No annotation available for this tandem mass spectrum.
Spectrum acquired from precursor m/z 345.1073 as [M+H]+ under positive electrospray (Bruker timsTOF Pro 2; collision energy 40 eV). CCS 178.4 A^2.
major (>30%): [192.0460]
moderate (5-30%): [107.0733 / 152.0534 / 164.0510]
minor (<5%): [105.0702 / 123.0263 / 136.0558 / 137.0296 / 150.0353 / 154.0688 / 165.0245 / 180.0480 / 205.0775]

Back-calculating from [M+H]+, 345.1073 - 1.0073 yields a neutral mass of 344.1000 Da.
Elemental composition C18H17FN2O2S (+1.6 ppm, RDBE 11), picked from 95 formulas within 10 ppm.
Top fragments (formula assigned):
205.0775 C11H10FN2O+, loss of C7H8OS
192.0460 C10H7FNO2+, loss of C8H11NS
164.0510 C9H7FNO+, loss of C9H11NOS
136.0558 C8H7FN+, loss of C10H11NO2S
107.0733 C7H9N+, loss of C11H9FNO2S
Structure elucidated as CSc1cccc(N(C)C(=O)c2cc3c(cc2F)NC(=O)CC3)c1; its formula is C18H17FN2O2S.
